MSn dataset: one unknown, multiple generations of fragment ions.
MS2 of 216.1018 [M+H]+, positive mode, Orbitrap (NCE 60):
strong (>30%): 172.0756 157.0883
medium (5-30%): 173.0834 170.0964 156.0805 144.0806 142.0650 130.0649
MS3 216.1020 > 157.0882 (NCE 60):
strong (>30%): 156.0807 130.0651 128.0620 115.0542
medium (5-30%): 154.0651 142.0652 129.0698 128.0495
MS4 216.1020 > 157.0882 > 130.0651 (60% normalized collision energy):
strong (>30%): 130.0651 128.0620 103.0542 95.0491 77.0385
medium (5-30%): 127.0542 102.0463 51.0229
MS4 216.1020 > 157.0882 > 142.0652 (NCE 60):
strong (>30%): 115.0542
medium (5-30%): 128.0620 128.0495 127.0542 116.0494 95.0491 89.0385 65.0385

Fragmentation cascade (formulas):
C13H14NO2+ -(C2H3O2)-> C11H11N+ -(C2H3)-> C9H8N+
C13H14NO2+ -(C2H3O2)-> C11H11N+ -(CH3)-> C10H8N+
{"formula": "C13H13NO2", "smiles": "CCc1c(C)nc2ccccc2c1C(=O)O"}
